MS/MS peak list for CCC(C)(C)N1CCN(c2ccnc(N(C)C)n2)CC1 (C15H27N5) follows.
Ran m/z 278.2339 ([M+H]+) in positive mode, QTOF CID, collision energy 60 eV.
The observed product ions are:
> 30 %	108.056 [C5H6N3+]	122.071 [C6H8N3+]	151.098 [C7H11N4+]	165.114 [C8H13N4+]
5–30 %	71.061	81.045 [C4H5N2+]	95.048 [C4H5N3+]	95.061	97.076	124.086 [C6H10N3+]	136.087 [C7H10N3+]	137.082 [C6H9N4+]	138.103	149.083 [C7H9N4+]	163.098 [C8H11N4+]	179.129 [C9H15N4+]
CCS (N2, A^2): 173.3
